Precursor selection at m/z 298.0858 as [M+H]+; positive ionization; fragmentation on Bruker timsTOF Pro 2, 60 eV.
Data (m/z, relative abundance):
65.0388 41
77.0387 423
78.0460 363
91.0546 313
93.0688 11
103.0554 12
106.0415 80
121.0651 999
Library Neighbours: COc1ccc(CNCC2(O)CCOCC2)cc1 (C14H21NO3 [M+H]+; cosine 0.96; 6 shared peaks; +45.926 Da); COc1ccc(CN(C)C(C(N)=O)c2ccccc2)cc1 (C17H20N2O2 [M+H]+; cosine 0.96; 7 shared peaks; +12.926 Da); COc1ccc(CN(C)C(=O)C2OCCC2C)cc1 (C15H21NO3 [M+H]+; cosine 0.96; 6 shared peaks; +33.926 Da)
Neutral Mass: 297.0783
Candidate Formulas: C12H15N3O4S (+0.7 ppm), C15H11F4NO (+2.9 ppm), C9H14ClF2N5O2 (-6.3 ppm); 45 CHNOPSFCl formulas within 10 ppm
Formula: C12H15N3O4S
Diagnostic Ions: 121.0651 = methoxybenzyl; 91.0546 = benzyl/tropylium; 77.0387 = phenyl
Rdbe: 7
Smiles: COc1ccc(CNS(=O)(=O)c2c(N)noc2C)cc1
